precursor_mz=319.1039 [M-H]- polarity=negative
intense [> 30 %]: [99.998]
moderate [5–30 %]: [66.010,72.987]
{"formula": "C15H17FN4OS", "name": "3-{[1-(4-fluorophenyl)cyclopentyl]methyl}-1-(1,3,4-thiadiazol-2-yl)urea", "smiles": "O=C(NCC1(c2ccc(F)cc2)CCCC1)Nc1nncs1", "instrument": "Bruker timsTOF Pro 2", "collision_energy": "60 eV", "ccs": "177.6"}
